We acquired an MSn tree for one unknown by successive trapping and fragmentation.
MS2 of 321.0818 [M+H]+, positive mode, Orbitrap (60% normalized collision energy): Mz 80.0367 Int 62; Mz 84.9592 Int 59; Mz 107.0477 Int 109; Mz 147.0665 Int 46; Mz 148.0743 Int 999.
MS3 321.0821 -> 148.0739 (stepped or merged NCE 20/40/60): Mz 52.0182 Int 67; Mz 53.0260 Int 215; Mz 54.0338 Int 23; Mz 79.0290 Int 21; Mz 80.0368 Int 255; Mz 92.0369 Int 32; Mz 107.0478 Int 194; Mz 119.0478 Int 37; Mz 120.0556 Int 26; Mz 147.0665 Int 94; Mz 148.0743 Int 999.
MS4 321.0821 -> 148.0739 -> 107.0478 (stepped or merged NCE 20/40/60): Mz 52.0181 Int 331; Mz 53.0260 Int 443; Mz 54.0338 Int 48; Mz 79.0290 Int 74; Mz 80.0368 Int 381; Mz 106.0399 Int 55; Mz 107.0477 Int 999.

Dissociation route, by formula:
C14H14FN4O2S+ -(C7H6FO2S)-> C7H8N4+ -(C2H3N)-> C5H5N3+
formula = C14H13FN4O2S
smiles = Cc1nc2c(NS(=O)(=O)c3ccc(F)c(C)c3)cccn2n1
name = 4-FLUORO-3-METHYL-N-{2-METHYL-[1,2,4]TRIAZOLO[1,5-A]PYRIDIN-8-YL}BENZENE-1-SULFONAMIDE
